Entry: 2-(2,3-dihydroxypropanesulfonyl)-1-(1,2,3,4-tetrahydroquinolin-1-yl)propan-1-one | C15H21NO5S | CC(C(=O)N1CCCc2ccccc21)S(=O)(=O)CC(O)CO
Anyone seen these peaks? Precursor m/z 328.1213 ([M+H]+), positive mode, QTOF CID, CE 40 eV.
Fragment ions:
(95.050 2) "C6H7O+"
(102.985 6) "C3H3O2S+"
(106.066 48) "C7H8N+"
(117.058 4) "C8H7N+"
(117.070 7) "C9H9+"
(118.065 3) "C8H8N+"
(120.996 14) "C3H5O3S+"
(132.081 65) "C9H10N+"
(133.089 59) "C9H11N+"
(134.097 64) "C9H12N+"
(160.076 58) "C10H10NO+"
(160.112 7) "C11H14N+"
(172.113 10) "C12H14N+"
(188.107 90) "C12H14NO+"
(189.115 100) "C12H15NO+"
Ion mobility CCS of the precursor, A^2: 169.5
